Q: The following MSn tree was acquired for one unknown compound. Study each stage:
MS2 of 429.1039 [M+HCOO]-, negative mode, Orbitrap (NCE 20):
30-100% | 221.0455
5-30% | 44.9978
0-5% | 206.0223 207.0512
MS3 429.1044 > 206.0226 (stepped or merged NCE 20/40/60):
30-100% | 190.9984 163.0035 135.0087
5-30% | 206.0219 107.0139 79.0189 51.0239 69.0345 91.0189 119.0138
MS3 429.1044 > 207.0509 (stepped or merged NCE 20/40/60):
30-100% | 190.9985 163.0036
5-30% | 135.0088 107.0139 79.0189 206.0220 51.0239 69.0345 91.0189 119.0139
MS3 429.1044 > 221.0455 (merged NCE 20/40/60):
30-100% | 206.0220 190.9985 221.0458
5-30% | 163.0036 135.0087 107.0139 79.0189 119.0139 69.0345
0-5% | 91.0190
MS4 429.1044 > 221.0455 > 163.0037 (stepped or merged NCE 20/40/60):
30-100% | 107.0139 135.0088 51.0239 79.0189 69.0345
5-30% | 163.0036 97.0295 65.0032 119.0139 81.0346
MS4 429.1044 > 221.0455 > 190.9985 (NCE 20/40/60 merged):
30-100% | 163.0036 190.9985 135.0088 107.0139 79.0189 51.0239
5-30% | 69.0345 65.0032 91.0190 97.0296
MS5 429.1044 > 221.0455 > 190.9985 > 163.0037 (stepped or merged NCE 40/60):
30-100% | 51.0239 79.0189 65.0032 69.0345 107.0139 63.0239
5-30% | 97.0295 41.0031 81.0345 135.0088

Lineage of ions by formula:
C18H21O12- -(C8H15O7)-> C10H6O5-
C18H21O12- -(C7H12O7)-> C11H9O5- -(C3H6O)-> C8H3O4-
C18H21O12- -(C7H12O7)-> C11H9O5- -(C2H6)-> C9H3O5- -(CO)-> C8H3O4-
Formula: C17H20O10
Class: Coumarin glycosides
Smiles: C1(O)C(O)C(CO)OC(Oc2c(OC)cc3ccc(=O)oc3c2OC)C1O
Name: Calycanthoside
